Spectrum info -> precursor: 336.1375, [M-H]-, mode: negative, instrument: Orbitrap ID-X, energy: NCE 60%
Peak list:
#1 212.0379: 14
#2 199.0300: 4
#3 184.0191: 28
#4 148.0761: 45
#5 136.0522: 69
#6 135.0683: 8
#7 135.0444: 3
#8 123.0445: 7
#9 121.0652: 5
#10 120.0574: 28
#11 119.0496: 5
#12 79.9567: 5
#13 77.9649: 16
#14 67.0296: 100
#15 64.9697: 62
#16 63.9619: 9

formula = C16H23N3O3S
groups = sulfonamide; benzene ring; imidazole
smiles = CCOc1ccc(S(=O)(=O)NCCCn2ccnc2)c(C)c1C
